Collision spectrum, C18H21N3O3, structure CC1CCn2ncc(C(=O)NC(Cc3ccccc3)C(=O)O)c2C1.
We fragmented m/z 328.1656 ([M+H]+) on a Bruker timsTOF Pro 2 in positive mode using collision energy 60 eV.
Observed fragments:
163.0871 92
136.0998 39
135.0921 12
128.0502 17
121.0401 100
103.0547 14
95.0608 12
81.0453 28
Ion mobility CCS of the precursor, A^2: 181.0
